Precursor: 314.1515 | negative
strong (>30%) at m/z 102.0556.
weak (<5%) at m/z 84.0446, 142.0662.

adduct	[M-H]-
candidate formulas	C10H27ClN5O2P (-1.0 ppm), C17H21N3O3 (+1.5 ppm), C13H27ClFNO4 (-7.9 ppm), C10H26N3O6P (+9.1 ppm); 34 CHNOPSFCl formulas within 10 ppm
formula	C17H21N3O3
fragments	142.0662 C10H8N-, 102.0556 C4H8NO2-
smiles	Cc1nn(-c2ccccc2)c(C)c1CC(=O)NCCCC(=O)O
instrument	Bruker timsTOF Pro 2
collision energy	40 eV
ccs	176.2
